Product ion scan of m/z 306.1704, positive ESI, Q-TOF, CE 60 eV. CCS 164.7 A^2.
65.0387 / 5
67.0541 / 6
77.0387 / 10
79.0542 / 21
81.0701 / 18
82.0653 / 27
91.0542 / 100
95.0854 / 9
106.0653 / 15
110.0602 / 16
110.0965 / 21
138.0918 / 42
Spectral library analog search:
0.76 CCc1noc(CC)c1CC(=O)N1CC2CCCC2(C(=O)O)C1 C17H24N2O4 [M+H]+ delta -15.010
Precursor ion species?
[M+H]+
Formula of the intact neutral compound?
C17H23NO4
Which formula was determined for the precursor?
C17H24NO4+
Identify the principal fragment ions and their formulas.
138.0918 C8H12NO+, 110.0965 C7H12N+, 110.0602 C6H8NO+, 106.0653 C7H8N+, 91.0542 C7H7+, 82.0653 C5H8N+, 81.0701 C6H9+, 79.0542 C6H7+
2D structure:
COC(C(=O)N1CCCCC1CCC(=O)O)c1ccccc1
Common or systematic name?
3-{1-[(2R)-2-methoxy-2-phenylacetyl]piperidin-2-yl}propanoic acid
